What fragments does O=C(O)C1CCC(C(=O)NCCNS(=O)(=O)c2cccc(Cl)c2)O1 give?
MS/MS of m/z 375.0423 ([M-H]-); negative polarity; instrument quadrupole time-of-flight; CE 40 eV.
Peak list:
peaks = [
    (126.0110,84),
    (140.0354,903),
    (158.0456,46),
    (169.0544,28),
    (189.9740,1000),
    (233.0163,423)
]
